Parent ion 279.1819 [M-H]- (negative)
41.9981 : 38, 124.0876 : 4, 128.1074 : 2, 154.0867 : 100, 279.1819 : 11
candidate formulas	C9H25ClN8 (+0.4 ppm), C13H28O6 (+2.1 ppm), C14H24N4O2 (-2.7 ppm)
formula	C14H24N4O2
smiles	CCc1nn(C)cc1NC(=O)NCC1(O)CCCCC1
instrument	Orbitrap ID-X
collision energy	NCE 20
